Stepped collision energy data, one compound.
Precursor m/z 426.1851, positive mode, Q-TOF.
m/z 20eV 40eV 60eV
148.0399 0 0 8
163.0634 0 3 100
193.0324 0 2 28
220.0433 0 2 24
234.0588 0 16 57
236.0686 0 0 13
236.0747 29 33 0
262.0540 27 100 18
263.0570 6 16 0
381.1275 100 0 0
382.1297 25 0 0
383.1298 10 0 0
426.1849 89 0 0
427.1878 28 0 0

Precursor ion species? [M+H]+. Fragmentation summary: 381.1275 C21H21N2O3S+, 262.0540 C13H12NO3S+, 236.0747 C12H14NO2S+, 234.0588 C12H12NO2S+, 220.0433 C11H10NO2S+. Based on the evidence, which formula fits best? C23H27N3O3S. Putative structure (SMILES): COc1ccc(-c2nc(C)c(C(=O)NCc3ccc(CN(C)C)cc3)s2)cc1OC.
